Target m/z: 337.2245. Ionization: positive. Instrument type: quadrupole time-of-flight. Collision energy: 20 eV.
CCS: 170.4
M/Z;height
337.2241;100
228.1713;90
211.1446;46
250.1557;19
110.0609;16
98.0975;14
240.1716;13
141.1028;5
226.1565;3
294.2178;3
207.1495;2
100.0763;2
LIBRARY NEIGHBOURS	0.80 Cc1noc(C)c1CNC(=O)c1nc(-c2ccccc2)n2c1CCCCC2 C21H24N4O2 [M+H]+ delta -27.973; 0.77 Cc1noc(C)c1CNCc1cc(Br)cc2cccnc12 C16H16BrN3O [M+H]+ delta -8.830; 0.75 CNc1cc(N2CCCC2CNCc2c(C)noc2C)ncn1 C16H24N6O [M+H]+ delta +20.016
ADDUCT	[M+H]+
FORMULA	C17H28N4O3
SMILES	Cc1noc(C)c1CNC(=O)N1CCC(CN2CCOCC2)CC1
